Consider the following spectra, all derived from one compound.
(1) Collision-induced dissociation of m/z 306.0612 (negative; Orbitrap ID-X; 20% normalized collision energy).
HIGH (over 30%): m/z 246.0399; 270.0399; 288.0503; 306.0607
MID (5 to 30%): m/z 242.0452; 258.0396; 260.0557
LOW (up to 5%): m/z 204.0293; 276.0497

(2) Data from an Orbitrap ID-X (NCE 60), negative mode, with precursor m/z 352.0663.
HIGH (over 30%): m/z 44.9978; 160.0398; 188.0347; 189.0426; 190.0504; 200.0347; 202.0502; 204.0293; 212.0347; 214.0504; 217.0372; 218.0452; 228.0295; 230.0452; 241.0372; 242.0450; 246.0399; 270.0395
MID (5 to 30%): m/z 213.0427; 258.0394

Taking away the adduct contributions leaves 307.0685 from 306.0612 as [M-H]-; 307.0681 from 352.0663 as [M+HCOO]-.
Q: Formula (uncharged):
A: C14H13NO7
Q: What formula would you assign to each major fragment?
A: from the [M-H]- precursor, 288.0503 C14H10NO6-; 270.0399 C14H8NO5-; 260.0557 C13H10NO5-; 258.0396 C13H8NO5-; 246.0399 C12H8NO5-
Q: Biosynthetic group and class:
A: Alkaloids / Tyrosine alkaloids
Q: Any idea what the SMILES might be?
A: O=C1NC2C(=CC(O)C(O)C2O)c2cc3c(c(O)c21)OCO3
Q: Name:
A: Narciclasine
